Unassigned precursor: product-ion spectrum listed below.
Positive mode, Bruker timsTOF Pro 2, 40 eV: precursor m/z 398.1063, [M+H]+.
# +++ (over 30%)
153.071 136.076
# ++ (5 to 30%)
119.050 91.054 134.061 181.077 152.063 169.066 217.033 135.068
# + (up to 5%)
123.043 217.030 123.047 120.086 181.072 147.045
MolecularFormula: C21H19NO5S
In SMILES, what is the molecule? O=C(O)C(Cc1ccc(O)cc1)NS(=O)(=O)c1ccc(-c2ccccc2)cc1
